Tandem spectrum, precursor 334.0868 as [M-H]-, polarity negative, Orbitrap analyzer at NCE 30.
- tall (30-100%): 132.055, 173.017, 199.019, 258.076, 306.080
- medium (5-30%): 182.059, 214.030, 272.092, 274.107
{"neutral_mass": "335.0953", "formula": "C16H13N7S", "smiles": "Cc1cccnc1Nc1nc(-c2cccc(-n3cnnn3)c2)cs1"}
